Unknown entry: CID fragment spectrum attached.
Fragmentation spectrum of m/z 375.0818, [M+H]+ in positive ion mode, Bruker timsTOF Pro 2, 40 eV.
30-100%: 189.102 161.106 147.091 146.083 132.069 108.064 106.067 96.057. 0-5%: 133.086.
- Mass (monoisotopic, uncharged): 374.0742
- Parent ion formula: C17H20BrN4O+
- Fragmentation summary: 189.102 C11H13N2O+, 161.106 C10H13N2+, 147.091 C9H11N2+, 146.083 C9H10N2+, 133.086 C9H11N+, 132.069 C8H8N2+
- Determine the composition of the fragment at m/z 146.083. C9H10N2+
- Which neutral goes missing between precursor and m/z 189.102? C6H7BrN2
- Neutral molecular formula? C17H19BrN4O
- What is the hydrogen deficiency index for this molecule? 10
- Please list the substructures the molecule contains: amide, pyridine, pyrazole, aryl bromide
- Please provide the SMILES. Cn1nccc1C12CCC(C1)C2C(=O)NCc1cncc(Br)c1
